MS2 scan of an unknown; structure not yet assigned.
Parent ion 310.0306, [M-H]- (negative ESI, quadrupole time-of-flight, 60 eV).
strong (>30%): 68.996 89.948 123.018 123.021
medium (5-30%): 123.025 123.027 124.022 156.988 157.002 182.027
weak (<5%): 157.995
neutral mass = 311.0374
precursor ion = C10H11F3N3OS2-
fragments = 157.002 C6H7NS2-; 68.996 CF3-
formula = C10H12F3N3OS2
rdbe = 5
groups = amide; thioether; trifluoromethyl
smiles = CC(Sc1nnc(C2CC2)s1)C(=O)NCC(F)(F)F
